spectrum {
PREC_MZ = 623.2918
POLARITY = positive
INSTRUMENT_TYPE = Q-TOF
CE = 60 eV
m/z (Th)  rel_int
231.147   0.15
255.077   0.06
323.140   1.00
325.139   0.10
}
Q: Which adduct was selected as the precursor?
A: [2M+Na]+
Q: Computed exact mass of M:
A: 300.1508
Q: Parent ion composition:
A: C28H48N4NaO6S2+
Q: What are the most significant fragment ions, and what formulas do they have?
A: 255.077 C9H16N2NaO3S+; 231.147 C12H20N2NaO+
Q: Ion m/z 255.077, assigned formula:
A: C9H16N2NaO3S+
Q: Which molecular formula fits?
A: C14H24N2O3S
Q: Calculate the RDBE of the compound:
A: 4
Q: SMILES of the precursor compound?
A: CC(C1CC1)N(C(=O)CCN1CCCS1(=O)=O)C1CC1
Q: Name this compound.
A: N-cyclopropyl-N-(1-cyclopropylethyl)-3-(1,1-dioxo-1lambda6,2-thiazolidin-2-yl)propanamide
